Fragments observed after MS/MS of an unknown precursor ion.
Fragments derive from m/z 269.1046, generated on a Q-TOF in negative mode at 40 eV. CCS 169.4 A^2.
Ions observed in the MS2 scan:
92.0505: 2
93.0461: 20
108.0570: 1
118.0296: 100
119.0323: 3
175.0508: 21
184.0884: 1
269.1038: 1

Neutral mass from [M-H]-: 269.1046 + 1.0073 = 270.1119 Da.
23 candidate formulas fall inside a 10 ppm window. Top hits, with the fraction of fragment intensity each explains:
C14H14N4O2 +0.7 ppm, 98%
C11H15FN4O3 -3.5 ppm, 99%
C12H19N2O3P -5.4 ppm, 98%
C12H13F3N4 +9.8 ppm, 98%
Coverage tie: C14H14N4O2 and C11H15FN4O3. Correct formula C14H14N4O2, mass error +0.7 ppm, RDBE 10.
Identify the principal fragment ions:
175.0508 C9H7N2O2-, loss of C5H6N2
118.0296 C7H4NO-, loss of C7H9N3O
93.0461 C5H5N2-, loss of C9H8N2O2
Matched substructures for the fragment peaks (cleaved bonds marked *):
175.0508 *C(=O)Nc1cccc(C(=O)NC)c1
93.0461 *c1ccnc(C)n1
Annotation: CNC(=O)c1cccc(NC(=O)c2ccnc(C)n2)c1, C14H14N4O2
